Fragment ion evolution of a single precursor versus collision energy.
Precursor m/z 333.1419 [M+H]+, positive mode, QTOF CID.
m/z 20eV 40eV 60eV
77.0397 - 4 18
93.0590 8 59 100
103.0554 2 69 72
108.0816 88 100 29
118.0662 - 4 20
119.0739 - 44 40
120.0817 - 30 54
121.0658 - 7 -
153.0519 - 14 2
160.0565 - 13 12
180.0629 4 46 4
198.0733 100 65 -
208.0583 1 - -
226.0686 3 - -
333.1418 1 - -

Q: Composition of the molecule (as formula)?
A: C18H18F2N2O2
Q: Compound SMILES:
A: c1ccccc1N(C)C(=O)C(Cc1ccccc1)NC(=O)C(F)F
Q: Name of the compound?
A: (2S)-2-(2,2-difluoroacetamido)-N-methyl-N,3-diphenylpropanamide
